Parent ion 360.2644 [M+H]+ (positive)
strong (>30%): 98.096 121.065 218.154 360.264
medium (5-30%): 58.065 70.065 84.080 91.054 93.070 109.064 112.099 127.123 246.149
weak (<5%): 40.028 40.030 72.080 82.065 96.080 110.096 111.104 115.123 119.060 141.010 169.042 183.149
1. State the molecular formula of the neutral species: C21H33N3O2
2. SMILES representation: Cc1ccccc1OCC(=O)N1CCC(CN2CCN(C)CC2C)CC1
3. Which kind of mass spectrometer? Orbitrap ID-X
4. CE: NCE 20/45/60 merged
